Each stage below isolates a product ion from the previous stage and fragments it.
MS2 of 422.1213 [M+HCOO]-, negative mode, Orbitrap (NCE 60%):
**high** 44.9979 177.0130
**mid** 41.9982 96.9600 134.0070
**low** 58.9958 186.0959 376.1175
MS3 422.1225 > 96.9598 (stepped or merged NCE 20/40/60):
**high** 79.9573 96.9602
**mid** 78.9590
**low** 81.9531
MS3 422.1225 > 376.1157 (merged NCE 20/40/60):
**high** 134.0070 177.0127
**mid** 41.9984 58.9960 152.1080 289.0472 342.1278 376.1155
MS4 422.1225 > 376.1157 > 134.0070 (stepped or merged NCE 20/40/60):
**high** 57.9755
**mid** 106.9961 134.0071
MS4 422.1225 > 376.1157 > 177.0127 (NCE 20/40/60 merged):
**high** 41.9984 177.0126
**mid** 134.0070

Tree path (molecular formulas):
C19H24N3O4S2- -(CH2O2)-> C18H22N3O2S2- -(C11H18N2O2S)-> C7H4NS-
C19H24N3O4S2- -(CH2O2)-> C18H22N3O2S2- -(C10H17NOS)-> C8H5N2OS-
Question: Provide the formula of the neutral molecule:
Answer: C18H23N3O2S2
Question: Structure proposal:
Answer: O=C(NCC1(N2CCOCC2)CCSCC1)c1ccc2ncsc2c1
